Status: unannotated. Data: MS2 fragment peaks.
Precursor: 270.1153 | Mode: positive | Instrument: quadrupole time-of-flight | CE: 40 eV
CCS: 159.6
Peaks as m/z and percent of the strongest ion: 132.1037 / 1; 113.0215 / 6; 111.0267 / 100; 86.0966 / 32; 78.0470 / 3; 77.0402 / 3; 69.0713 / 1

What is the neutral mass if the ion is [M+H]+? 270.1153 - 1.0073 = 269.1080 Da.
There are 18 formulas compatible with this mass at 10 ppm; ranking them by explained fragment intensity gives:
C13H19NO3S -2.0 ppm, 100%
C8H14F3N5O2 -7.2 ppm, 100%
C9H18F2N3O2P -9.1 ppm, 100%
C9H15N7OS +8.0 ppm, 99%
Same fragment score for C13H19NO3S and C8H14F3N5O2; reported formula C13H19NO3S (error -2.0 ppm, RDBE 5).
Annotated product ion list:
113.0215 C5H5O3+, loss of C8H15NS
111.0267 C6H7S+, loss of C7H13NO3
86.0966 C5H12N+, loss of C8H8O3S; leucine/isoleucine immonium
78.0470 C6H6+, loss of C7H14NO3S
Possible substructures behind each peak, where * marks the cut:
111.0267 *Cc1ccc(C)s1
86.0966 *NC(*)C(C)CC
So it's CCC(C)C(NC(=O)Cc1ccc(C)s1)C(=O)O, which fits C13H19NO3S.
